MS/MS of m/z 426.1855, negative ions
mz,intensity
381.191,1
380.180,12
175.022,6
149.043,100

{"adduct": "[M+HCOO]-", "formula": "C22H27N3OS", "precursor_ion": "C23H28N3O3S-", "smiles": "O=C(NCCC1CCN(c2ccncc2)CC1)C1CCSc2ccccc21", "instrument": "Bruker timsTOF Pro 2", "collision_energy": "40 eV", "ccs": "208.1"}
